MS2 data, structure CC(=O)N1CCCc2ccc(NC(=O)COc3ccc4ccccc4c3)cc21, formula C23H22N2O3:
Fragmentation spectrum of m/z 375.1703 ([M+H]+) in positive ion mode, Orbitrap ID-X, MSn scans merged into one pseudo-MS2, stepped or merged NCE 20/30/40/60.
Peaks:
<pre>
[121.076, 19] "C7H9N2+"
[129.070, 9] "C10H9+"
[144.081, 9] "C10H10N+"
[145.076, 11] "C9H9N2+"
[146.084, 16] "C9H10N2+"
[149.107, 12] "C9H13N2+"
[161.071, 18] "C9H9N2O+"
[161.107, 45] "C10H13N2+"
[189.102, 15] "C11H13N2O+"
[191.118, 19] "C11H15N2O+"
[203.118, 100] "C12H15N2O+"
[375.171, 36] "C23H23N2O3+"
</pre>
